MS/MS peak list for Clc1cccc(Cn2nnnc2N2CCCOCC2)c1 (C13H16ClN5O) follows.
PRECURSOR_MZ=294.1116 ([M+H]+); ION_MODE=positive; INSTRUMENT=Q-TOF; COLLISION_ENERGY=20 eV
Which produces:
  peak_mz   int [%] annotation
 125.0156       100   C7H6Cl+
 127.0869        15
 237.0812         2
 250.0858         5 C11H13ClN5+
 251.0950         8
 266.0808        17 C11H13ClN5O+
 294.1120        89 C13H17ClN5O+
